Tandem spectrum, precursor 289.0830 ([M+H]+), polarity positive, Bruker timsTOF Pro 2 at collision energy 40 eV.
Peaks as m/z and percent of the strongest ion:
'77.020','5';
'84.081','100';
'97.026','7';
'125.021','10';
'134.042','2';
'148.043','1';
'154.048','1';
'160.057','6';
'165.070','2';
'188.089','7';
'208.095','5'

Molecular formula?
C9H15F3N2O3S
Putative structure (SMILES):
NS(=O)(=O)C1CCCN(C(=O)CCC(F)(F)F)C1
